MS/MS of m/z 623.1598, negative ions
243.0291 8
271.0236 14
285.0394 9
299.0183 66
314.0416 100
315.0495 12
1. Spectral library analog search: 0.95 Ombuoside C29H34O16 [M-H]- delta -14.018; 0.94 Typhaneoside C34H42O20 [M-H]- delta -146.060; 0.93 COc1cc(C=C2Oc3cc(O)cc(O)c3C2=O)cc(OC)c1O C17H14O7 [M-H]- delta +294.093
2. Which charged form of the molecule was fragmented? [M-H]-
3. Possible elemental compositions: C27H35F3O9S2 (-0.6 ppm), C19H33N10O8PS2 (+1.4 ppm), C28H32O16 (-3.1 ppm), C33H24F3N6O2P (+3.3 ppm); 532 CHNOPSFCl formulas within 5 ppm
4. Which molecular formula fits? C28H32O16
5. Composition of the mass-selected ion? C28H31O16-
6. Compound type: Flavonoid glycosides
7. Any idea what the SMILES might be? Oc1cc(O)c2c(=O)c(OC3OC(CO)C(O)C(O)C3OC3OC(C)C(O)C(O)C3O)c(-c3ccc(O)c(OC)c3)oc2c1
8. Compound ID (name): Isorhamnetin 3-neohesperidoside
9. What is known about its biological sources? Calendula officinalis, Zea mays
10. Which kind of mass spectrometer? Orbitrap ID-X
11. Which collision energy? NCE 45%
